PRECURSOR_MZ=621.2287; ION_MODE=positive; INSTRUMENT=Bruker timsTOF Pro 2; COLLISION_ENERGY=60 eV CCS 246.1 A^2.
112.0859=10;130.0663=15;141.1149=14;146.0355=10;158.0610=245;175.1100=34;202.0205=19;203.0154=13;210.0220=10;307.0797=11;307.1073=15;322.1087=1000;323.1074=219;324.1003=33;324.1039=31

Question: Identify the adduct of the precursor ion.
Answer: [2M+Na]+
Question: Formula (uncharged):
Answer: C14H21NO4S
Question: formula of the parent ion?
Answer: C28H42N2NaO8S2+
Question: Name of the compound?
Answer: 1-(2,5-dimethoxybenzenesulfonyl)-2-methylpiperidine
Question: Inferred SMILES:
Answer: COc1ccc(OC)c(S(=O)(=O)N2CCCCC2C)c1
